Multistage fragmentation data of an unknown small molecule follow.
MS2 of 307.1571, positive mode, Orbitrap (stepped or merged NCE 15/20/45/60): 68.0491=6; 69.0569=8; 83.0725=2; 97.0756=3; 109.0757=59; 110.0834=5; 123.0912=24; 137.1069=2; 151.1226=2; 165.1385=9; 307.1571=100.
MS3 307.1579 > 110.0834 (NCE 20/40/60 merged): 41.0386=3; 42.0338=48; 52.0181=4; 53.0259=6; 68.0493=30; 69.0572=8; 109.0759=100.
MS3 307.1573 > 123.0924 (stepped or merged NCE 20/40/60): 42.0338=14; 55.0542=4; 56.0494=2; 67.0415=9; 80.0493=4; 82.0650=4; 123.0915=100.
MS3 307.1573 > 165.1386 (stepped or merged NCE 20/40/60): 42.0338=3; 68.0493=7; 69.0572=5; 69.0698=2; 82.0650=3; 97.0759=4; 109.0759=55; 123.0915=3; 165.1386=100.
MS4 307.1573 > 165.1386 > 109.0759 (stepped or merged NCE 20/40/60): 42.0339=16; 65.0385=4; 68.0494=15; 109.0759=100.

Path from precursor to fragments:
C17H24ClN2O+ -(C11H14ClO)-> C6H10N2+
C17H24ClN2O+ -(C10H13ClO)-> C7H11N2+
C17H24ClN2O+ -(C7H7ClO)-> C10H17N2+ -(C4H8)-> C6H9N2+
Which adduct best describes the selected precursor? [M+H]+
Identify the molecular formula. C17H23ClN2O
Please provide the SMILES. Cc1ccc(OCCCCCc2c(C)n[nH]c2C)c(Cl)c1
